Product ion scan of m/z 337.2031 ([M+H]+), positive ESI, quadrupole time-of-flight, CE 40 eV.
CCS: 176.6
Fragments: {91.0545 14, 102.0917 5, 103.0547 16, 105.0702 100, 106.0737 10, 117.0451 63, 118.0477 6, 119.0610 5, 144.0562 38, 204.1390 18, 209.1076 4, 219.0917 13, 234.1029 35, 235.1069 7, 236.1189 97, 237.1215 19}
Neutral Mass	336.1950
Precursor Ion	C20H25N4O+
Formula	C20H24N4O
Smiles	Cc1ccc(C#N)c(NCc2ccccc2CN2CCCC2CO)n1
